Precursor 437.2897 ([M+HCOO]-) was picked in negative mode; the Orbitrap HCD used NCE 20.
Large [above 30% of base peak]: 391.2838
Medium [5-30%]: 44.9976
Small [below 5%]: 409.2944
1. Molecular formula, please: C24H40O4
2. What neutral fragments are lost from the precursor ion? CH2O2 (formic acid from the adduct) to 391.2838
3. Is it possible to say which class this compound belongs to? Steroids and steroid derivatives / Bile acids, alcohols and derivatives
4. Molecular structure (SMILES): CC(CCC(=O)O)C1CCC2C3CC(O)C4CC(O)CCC4(C)C3CCC12C
5. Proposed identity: Hyodeoxycholic acid
6. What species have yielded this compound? Mus musculus, Ginkgo biloba
